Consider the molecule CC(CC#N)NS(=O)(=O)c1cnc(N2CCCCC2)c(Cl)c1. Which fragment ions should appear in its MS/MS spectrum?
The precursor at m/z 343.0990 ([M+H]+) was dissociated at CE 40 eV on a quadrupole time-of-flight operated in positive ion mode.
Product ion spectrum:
84.0812   100% [C5H10N+] | 127.0063   21% [C5H4ClN2+] | 154.0299   41% | 155.0375   55% [C7H8ClN2+] | 171.0324   39% | 210.0435   28% | 218.9996   24% [C7H8ClN2O2S+] | 302.0729   75% [C12H17ClN3O2S+]
Ion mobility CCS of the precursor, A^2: 181.9
